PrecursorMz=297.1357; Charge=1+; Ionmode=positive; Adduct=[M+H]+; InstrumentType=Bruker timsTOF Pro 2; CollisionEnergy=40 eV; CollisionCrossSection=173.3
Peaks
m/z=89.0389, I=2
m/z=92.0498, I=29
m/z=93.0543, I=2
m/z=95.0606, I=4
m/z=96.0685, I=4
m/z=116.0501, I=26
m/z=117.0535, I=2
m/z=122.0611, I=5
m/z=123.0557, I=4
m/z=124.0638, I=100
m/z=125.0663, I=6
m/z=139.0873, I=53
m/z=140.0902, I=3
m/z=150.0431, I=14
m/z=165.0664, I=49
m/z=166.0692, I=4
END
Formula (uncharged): C16H16N4O2
Output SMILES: COc1ccc(C)nc1NC(=O)NCc1cccc(C#N)c1
